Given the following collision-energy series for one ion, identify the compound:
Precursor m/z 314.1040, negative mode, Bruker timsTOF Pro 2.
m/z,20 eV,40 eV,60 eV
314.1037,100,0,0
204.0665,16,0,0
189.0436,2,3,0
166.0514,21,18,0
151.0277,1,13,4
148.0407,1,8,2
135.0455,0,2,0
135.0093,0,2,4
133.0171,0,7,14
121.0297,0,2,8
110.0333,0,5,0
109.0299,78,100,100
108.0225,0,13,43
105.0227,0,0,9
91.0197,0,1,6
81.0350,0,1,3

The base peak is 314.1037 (C17H16NO5-) when the collision energy is low and 109.0299 (C6H5O2-) when it is high.
Precursor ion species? [M-H]-. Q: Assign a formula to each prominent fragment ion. 204.0665 C11H10NO3-, 166.0514 C8H8NO3-, 151.0277 C7H5NO3-, 133.0171 C7H3NO2-, 109.0299 C6H5O2-, 108.0225 C6H4O2-. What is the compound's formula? C17H17NO5. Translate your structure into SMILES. COc1ccc(C(=O)NCC2COc3ccccc3O2)c(O)c1.
